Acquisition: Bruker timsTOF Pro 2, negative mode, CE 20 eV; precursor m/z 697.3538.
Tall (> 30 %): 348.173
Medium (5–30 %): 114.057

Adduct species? [2M-H]-
Neutral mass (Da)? 349.1802
Deduce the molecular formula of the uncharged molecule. C18H24FN3O3
Key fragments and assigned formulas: 348.173 C18H23FN3O3-; 114.057 C5H8NO2-
Title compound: (2R)-1-{3-[4-(4-fluorophenyl)piperazin-1-yl]-3-oxopropyl}pyrrolidine-2-carboxylic acid
Which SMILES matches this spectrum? O=C(O)C1CCCN1CCC(=O)N1CCN(c2ccc(F)cc2)CC1
